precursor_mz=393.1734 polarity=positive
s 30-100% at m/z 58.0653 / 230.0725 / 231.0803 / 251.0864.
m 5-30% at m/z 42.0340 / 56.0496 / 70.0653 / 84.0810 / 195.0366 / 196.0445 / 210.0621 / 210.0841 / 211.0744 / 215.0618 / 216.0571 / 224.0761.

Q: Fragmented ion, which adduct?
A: [M+H]+
Q: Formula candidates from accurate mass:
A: C19H22F2N4O3 (+0.3 ppm), C16H23F3N4O4 (-2.6 ppm), C14H22F6N4O2 (+3.6 ppm), C18H26F2O7 (+3.7 ppm); 57 CHNOPSFCl formulas within 5 ppm
Q: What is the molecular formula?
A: C19H22F2N4O3
Q: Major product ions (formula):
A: 230.0725 C12H9FN3O+, 84.0810 C5H10N+, 58.0653 C3H8N+
Q: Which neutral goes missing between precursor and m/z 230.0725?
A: C7H14FNO2
Q: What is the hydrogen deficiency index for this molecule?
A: 10
Q: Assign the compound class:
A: Quinoline carboxylic acids
Q: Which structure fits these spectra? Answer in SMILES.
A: CC1CN(c2c(F)c(N)c3c(=O)c(C(=O)O)cn(C4CC4)c3c2F)CC(C)N1
Q: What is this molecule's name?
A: sparfloxacin
Q: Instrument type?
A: Orbitrap ID-X
Q: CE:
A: NCE 60%
